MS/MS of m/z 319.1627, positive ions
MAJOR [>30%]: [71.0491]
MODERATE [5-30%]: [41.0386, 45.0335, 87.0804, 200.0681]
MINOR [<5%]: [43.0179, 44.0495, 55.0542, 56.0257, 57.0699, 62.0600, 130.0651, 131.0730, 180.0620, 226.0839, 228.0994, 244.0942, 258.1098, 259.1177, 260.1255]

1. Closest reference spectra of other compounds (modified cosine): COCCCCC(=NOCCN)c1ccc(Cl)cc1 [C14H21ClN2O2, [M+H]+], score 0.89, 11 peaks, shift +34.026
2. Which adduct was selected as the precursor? [M+H]+
3. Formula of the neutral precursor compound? C15H21F3N2O2
4. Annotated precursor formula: C15H22F3N2O2+
5. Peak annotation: 87.0804 C5H11O+, 71.0491 C4H7O+, 45.0335 C2H5O+
6. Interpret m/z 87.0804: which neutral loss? C10H11F3N2O
7. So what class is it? Trifluoromethylbenzenes
8. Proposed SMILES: COCCCCC(=NOCCN)c1ccc(C(F)(F)F)cc1
9. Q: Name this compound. fluvoxamine
10. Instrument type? Orbitrap ID-X
11. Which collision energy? stepped or merged NCE 15/20/30/60
